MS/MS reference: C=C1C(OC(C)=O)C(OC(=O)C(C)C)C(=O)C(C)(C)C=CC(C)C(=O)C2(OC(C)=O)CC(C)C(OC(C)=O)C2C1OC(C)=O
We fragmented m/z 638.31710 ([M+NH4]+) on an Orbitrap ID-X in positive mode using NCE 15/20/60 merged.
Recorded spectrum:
159.08040 36
265.15923 62
283.17003 87
293.15448 44
311.16500 100
343.19104 26
381.20742 30
501.24941 50
